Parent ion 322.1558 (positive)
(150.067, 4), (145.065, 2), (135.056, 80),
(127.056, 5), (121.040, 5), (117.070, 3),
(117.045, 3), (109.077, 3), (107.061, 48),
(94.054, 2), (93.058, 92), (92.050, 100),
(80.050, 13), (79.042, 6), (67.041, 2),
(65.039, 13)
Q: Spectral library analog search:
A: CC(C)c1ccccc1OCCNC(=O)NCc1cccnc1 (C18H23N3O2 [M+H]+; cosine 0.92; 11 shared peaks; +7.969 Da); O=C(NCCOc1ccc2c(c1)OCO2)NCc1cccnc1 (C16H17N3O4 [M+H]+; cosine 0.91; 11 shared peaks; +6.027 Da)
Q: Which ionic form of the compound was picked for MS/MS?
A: [M+H]+
Q: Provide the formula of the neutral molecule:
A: C19H19N3O2
Q: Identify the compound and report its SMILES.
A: O=C(NCCOc1ccc2ccccc2c1)NCc1cccnc1
Q: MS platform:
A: Bruker timsTOF Pro 2
Q: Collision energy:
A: 60 eV
Q: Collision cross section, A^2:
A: 167.1
